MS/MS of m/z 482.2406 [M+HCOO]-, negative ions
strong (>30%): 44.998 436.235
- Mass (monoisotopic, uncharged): 437.2427
- Possible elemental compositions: C24H31N5O3 (-0.7 ppm), C23H35NO7 (+2.4 ppm), C21H32FN5O4 (-3.3 ppm), C17H36FN7OS2 (+3.9 ppm); 36 CHNOPSFCl formulas within 5 ppm
- Neutral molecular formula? C24H31N5O3
- Structure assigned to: ETHYL 4-[2-(3-PHENYLPIPERAZIN-1-YL)PYRIDINE-4-AMIDO]PIPERIDINE-1-CARBOXYLATE
- SMILES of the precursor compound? CCOC(=O)N1CCC(NC(=O)c2ccnc(N3CCNC(c4ccccc4)C3)c2)CC1
- Instrument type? Orbitrap ID-X
- Which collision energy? NCE 20
